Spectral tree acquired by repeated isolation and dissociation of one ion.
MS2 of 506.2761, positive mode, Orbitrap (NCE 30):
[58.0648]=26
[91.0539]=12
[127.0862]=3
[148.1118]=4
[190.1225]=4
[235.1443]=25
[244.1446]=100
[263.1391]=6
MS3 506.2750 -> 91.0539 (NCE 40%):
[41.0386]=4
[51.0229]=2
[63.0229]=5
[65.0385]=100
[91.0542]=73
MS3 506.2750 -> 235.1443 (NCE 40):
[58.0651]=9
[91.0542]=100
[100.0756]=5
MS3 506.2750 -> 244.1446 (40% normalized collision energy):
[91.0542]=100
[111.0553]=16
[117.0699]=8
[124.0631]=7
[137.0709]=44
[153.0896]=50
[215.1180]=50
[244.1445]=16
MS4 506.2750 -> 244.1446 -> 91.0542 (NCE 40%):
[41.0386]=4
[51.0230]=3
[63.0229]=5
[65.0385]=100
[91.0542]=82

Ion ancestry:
C28H36N5O4+ -(C21H29N5O4)-> C7H7+
C28H36N5O4+ -(C15H17N3O2)-> C13H19N2O2+
C28H36N5O4+ -(C14H18N2O3)-> C14H18N3O+ -(C7H11N3O)-> C7H7+
- Ionized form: [M+H]+
- What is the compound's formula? C28H35N5O4
- Any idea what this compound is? Capromorelin
- Structure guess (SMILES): CN1N=C2CCN(C(=O)C(COCc3ccccc3)NC(=O)C(C)(C)N)CC2(Cc2ccccc2)C1=O
